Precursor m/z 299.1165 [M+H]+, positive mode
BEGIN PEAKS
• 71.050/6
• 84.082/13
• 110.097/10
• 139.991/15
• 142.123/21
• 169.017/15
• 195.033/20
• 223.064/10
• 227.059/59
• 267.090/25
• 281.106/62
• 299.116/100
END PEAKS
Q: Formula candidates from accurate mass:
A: C14H19ClN2O3 (+2.7 ppm), C20H14N2O (-4.7 ppm), C9H19FN4O4S (-6.3 ppm), C7H13F3N8O2 (-7.2 ppm); 38 CHNOPSFCl formulas within 10 ppm
Q: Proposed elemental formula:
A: C14H19ClN2O3
Q: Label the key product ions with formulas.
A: 281.106 C14H18ClN2O2+; 267.090 C13H16ClN2O2+; 227.059 C10H12ClN2O2+
Q: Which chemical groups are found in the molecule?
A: amide; methoxy; pyridine; morpholine; aryl chloride
Q: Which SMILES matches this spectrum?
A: COCC1CN(C(=O)c2ccc(Cl)cn2)CC(C)(C)O1
Q: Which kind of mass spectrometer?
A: Bruker timsTOF Pro 2
Q: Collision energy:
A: 20 eV
Q: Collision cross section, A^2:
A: 166.1
